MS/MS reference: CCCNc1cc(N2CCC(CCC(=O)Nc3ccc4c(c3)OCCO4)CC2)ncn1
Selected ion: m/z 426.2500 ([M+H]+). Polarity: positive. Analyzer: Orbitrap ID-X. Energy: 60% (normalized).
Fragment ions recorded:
peak_list <- data.frame(mz = c(426.2501, 370.2230, 275.1869, 257.1752, 247.1554, 218.1514, 191.1287, 179.1282, 165.1130, 153.1129, 152.0700, 57.0445),
  intensity = c(9, 7, 100, 19, 16, 6, 12, 7, 32, 12, 17, 6))
